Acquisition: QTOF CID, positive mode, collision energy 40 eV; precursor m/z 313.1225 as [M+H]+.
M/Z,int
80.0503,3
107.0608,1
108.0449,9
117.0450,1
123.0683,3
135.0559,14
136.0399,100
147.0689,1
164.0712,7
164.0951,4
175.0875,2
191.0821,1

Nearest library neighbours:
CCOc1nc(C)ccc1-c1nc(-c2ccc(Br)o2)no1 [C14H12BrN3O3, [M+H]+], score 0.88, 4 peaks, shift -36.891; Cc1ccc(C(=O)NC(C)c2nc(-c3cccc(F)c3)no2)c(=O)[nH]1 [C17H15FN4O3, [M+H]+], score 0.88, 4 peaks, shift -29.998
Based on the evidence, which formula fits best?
C14H20N2O4S
Ion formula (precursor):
C14H21N2O4S+
Annotation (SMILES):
CCOc1nc(C)ccc1C(=O)NC1(C)CCS(=O)(=O)C1
